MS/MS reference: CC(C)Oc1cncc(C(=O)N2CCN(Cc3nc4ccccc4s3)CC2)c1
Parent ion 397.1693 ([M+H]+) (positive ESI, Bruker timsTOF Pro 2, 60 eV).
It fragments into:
(76.019 0.021) (94.029 0.864) (98.084 0.031) (104.051 0.022) (122.024 1.000) (136.076 0.046) (148.023 0.142) (164.072 0.187) (165.067 0.145) (191.082 0.111) (220.109 0.035)
